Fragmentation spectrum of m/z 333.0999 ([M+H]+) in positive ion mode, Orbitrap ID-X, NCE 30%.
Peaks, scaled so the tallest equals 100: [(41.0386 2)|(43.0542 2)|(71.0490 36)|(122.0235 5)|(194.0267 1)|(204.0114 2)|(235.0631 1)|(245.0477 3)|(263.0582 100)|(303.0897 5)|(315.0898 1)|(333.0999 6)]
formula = C17H17ClN2O3
smiles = Cc1ccc(Cl)cc1NC(=O)c1ccnc(OC2CCOC2)c1
